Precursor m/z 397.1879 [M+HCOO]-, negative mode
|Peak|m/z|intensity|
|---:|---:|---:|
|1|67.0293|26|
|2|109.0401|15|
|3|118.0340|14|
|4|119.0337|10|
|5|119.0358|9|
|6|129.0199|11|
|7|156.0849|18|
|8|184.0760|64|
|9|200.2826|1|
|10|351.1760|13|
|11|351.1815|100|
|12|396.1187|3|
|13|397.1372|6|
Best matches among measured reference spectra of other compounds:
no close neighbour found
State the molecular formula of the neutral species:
C20H24N4O2
Candidate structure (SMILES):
O=C(NC1C2CCc3ccccc3C21)N1CCOC(Cn2cccn2)C1
Assigned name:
N-{1H,1aH,2H,3H,7bH-cyclopropa[a]naphthalen-1-yl}-2-[(1H-pyrazol-1-yl)methyl]morpholine-4-carboxamide
MS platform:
Bruker timsTOF Pro 2
CE:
stepped 20/40/60 eV
CCS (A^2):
202.4
